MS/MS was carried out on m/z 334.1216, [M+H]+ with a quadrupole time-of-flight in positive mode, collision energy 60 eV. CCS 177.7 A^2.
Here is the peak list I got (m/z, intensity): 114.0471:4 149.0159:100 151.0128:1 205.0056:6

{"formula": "C18H20ClNO3", "groups": "amide, alcohol, benzene ring, piperidine, furan, aryl chloride", "smiles": "O=C(c1ccc(-c2ccccc2Cl)o1)N1CCCC(CCO)C1"}
